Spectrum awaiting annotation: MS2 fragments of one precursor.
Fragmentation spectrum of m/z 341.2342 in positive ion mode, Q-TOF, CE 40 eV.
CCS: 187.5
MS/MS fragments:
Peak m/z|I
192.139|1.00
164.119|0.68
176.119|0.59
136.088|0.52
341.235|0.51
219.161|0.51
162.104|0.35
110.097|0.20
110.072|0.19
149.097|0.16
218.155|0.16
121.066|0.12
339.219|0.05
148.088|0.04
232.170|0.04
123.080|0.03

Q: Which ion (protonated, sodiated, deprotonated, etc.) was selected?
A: [M+H]+
Q: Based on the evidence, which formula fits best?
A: C20H28N4O
Q: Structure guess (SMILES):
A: CCc1cccc(OCCN2CCCC(c3nnc4n3CCC4)C2)c1
Q: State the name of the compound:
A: 1-[2-(3-ethylphenoxy)ethyl]-3-{5H,6H,7H-pyrrolo[2,1-c][1,2,4]triazol-3-yl}piperidine
